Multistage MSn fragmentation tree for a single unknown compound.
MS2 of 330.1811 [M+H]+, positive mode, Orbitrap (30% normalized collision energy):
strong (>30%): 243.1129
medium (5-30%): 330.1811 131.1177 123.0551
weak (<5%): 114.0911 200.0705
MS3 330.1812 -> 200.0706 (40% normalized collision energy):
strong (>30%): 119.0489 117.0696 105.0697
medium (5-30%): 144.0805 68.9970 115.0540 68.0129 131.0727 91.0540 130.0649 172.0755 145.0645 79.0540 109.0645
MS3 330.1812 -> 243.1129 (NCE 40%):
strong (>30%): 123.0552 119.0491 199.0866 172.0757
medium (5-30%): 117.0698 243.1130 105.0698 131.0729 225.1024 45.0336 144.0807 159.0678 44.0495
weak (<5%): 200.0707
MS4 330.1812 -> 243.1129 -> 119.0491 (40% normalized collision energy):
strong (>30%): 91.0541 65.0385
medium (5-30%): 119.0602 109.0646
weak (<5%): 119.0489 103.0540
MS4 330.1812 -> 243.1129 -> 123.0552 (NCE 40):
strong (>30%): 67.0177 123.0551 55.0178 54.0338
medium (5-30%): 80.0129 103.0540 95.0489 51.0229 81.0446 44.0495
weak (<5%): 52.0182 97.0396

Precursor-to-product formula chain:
C18H24N3O3+ -(C6H14N2O)-> C12H10NO2+
C18H24N3O3+ -(C4H9NO)-> C14H15N2O2+ -(C8H8O)-> C6H7N2O+
{"formula": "C18H23N3O3", "smiles": "Cc1ccc(-c2cc(CC(=O)NCCN3CCOCC3)no2)cc1"}
